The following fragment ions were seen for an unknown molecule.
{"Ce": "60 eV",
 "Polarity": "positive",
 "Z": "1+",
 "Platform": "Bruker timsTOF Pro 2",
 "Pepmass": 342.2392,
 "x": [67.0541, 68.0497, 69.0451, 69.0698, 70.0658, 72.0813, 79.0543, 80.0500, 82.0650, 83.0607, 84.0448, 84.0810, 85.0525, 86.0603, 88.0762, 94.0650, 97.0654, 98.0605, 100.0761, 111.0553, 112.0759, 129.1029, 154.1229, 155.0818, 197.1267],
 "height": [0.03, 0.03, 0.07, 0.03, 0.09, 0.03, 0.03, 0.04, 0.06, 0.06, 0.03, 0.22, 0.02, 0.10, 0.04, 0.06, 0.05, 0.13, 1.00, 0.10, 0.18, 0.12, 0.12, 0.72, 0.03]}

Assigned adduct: [M+H]+. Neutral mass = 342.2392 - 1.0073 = 341.2319 Da.
Accurate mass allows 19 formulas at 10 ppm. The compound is C17H31N3O4 (+1.4 ppm, 4 rings plus double bonds).
My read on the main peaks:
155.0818 C7H11N2O2+, loss of C10H21NO2
112.0759 C6H10NO+, loss of C11H22N2O3
100.0761 C5H10NO+, loss of C12H22N2O3; methylene-morpholinium
98.0605 C5H8NO+, loss of C12H24N2O3
84.0810 C5H10N+, loss of C12H22N2O4
Possible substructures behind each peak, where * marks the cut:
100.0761 *C(*)N1CCOCC1
98.0605 *C(*)N1CCOCC1
84.0810 *C1CN(*)CC1C
Correct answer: COC1COCCC1CNC(=O)N1CC(C)C(N2CCOCC2)C1 with formula C17H31N3O4
